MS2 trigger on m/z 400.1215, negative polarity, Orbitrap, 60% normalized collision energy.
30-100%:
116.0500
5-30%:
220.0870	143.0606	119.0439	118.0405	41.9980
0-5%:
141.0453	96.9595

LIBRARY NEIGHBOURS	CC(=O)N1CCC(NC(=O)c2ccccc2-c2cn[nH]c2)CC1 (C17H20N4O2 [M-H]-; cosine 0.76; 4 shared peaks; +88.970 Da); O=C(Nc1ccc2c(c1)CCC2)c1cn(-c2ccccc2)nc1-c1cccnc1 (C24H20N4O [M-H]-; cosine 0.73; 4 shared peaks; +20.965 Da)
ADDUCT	[M-H]-
CANDIDATE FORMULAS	C22H16FN5O2 (-0.1 ppm), C14H17F6N5O2 (+0.3 ppm), C15H26Cl2FN3O4 (+0.8 ppm), C24H20ClN3O (-1.8 ppm), C18H25Cl2F4N (-3.1 ppm); 72 CHNOPSFCl formulas within 5 ppm
FORMULA	C22H16FN5O2
GROUPS	amide, benzene ring, pyridine, pyrazole, aryl fluoride
SMILES	NC(=O)c1cc(NC(=O)c2cn(-c3ccccc3)nc2-c2ccncc2)ccc1F
